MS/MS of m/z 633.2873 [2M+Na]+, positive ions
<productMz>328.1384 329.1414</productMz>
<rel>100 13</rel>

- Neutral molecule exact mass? 305.1488
- Elemental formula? C14H19N5O3
- Assign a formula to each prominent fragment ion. 328.1384 C14H19N5NaO3+
- MS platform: Bruker timsTOF Pro 2
- Energy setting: 40 eV
- CCS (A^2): 239.6
